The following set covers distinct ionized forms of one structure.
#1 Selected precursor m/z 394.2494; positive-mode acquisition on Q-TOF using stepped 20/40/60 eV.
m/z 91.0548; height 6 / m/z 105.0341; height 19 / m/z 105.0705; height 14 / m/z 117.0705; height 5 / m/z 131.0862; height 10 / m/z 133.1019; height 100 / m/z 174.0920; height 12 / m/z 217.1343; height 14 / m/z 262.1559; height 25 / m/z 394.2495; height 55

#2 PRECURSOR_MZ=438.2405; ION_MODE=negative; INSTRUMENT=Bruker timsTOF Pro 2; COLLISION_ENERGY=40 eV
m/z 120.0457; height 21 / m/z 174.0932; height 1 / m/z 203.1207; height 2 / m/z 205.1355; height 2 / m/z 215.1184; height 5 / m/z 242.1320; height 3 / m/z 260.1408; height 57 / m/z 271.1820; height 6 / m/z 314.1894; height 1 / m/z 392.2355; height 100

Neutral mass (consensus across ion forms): 393.2421 from 394.2494 as [M+H]+, 393.2423 from 438.2405 as [M+HCOO]-
1. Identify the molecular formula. C24H31N3O2
2. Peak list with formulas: from the [M+HCOO]- precursor, 392.2355 C24H30N3O2-, 271.1820 C17H23N2O-, 260.1408 C14H18N3O2-, 215.1184 C13H15N2O-, 120.0457 C7H6NO-
3. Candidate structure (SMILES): Cc1ccc(C(C)NC(=O)CN2CCC(NC(=O)c3ccccc3)CC2)cc1C
